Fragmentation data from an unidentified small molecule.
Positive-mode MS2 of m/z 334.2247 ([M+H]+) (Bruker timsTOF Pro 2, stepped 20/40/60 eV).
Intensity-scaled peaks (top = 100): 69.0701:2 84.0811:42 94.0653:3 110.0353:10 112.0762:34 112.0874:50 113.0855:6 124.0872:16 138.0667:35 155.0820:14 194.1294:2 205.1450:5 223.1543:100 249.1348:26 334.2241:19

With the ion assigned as [M+H]+, the free molecule has mass 334.2247 - 1.0073 = 333.2174.
Candidates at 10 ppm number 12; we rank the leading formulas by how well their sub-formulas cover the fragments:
C17H27N5O2 +2.8 ppm, 98%
C15H32N3O3P -2.1 ppm, 85%
C12H25F2N9 -8.0 ppm, 85%
Checked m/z 249.1348 again - fits C12H17N4O2+ under C17H27N5O2, nothing fits under C12H25F2N9.
C17H27N5O2 was retained as the molecular formula: +2.8 ppm, RDBE 7, best fragment agreement.
Observed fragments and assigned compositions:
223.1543 C11H19N4O+, loss of C6H9NO
138.0667 C6H8N3O+, loss of C11H20N2O
112.0874 C5H10N3+, loss of C12H18N2O2
112.0762 C6H10NO+, loss of C11H18N4O
84.0811 C5H10N+, loss of C12H18N4O2; tetrahydropyridinium (piperidine type)
Explained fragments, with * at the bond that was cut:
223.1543 *N1CCCC(C(=O)Nc2cc(CC)n[nH]2)C1
138.0667 *C(=O)Nc1cc(CC)n[nH]1
112.0874 *Nc1cc(CC)n[nH]1
112.0762 *C(=O)NC1CCCC1
The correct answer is N1-cyclopentyl-N3-(3-ethyl-1H-pyrazol-5-yl)piperidine-1,3-dicarboxamide, C17H27N5O2, SMILES CCc1cc(NC(=O)C2CCCN(C(=O)NC3CCCC3)C2)[nH]n1.
